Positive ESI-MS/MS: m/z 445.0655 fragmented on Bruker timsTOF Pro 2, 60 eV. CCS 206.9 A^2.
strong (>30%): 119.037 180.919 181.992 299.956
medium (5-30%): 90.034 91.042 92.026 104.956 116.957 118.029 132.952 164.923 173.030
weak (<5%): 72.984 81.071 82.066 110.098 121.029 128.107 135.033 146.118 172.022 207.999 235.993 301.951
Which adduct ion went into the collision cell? [M+H]+
Molecular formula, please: C18H21ClN2O5S2
Structure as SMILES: O=C(c1ccc(NS(=O)(=O)c2ccc(Cl)s2)cc1)N1CC(CO)C(CCO)C1
